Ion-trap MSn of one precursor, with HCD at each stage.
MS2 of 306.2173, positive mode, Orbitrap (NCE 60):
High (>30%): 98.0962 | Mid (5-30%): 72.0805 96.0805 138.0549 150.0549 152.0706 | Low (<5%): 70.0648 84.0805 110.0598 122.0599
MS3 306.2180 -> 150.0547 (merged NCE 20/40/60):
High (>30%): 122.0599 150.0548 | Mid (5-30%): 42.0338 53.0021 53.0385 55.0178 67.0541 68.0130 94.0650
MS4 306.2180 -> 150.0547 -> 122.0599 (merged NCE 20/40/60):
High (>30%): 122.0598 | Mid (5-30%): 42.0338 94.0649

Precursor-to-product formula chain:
C17H28N3O2+ -(C9H20N2)-> C8H8NO2+ -(CO)-> C7H8NO+
Adduct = [M+H]+
Formula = C17H27N3O2
Smiles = Cn1c(CN2CCCCC2)cc(=O)c(O)c1CN1CCCC1
